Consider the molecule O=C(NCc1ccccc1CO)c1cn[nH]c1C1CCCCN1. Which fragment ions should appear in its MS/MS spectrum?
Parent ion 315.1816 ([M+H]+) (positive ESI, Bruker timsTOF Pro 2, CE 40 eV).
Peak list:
(77.0394,10)
(84.0817,7)
(91.0550,17)
(93.0706,47)
(105.0705,7)
(106.0659,14)
(107.0623,6)
(120.0814,45)
(121.0704,23)
(133.0767,32)
(135.0560,25)
(150.0671,7)
(150.1031,8)
(160.0876,15)
(161.0716,100)
(178.0981,94)
